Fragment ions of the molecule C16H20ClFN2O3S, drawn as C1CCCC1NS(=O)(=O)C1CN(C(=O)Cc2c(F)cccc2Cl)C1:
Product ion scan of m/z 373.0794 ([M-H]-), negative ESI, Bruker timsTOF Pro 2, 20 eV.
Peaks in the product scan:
373.0801 82
289.1119 50
203.0868 100
166.0074 7
148.0445 8
143.0073 11
Ion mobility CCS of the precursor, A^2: 189.4
